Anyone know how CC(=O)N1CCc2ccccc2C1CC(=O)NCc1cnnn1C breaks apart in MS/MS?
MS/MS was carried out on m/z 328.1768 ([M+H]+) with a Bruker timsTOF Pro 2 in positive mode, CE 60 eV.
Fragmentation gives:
(105.070, 136) (115.055, 45) (117.058, 115) (132.081, 1000)
Collision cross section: 177.3
